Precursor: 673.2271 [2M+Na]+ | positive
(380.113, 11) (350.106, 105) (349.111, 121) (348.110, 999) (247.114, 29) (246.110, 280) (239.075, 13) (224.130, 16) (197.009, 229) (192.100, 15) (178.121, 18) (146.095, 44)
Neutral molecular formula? C15H20ClN3O3. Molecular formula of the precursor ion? C30H40Cl2N6NaO6+. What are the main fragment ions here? 246.110 C12H17NNaO3+, 146.095 C10H12N+. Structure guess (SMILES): O=C(O)C1CC2CCCCC2N1C(=O)CCn1cc(Cl)cn1. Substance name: 1-[3-(4-chloro-1H-pyrazol-1-yl)propanoyl]-octahydro-1H-indole-2-carboxylic acid. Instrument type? Bruker timsTOF Pro 2. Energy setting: 60 eV. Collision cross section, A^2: 248.7.
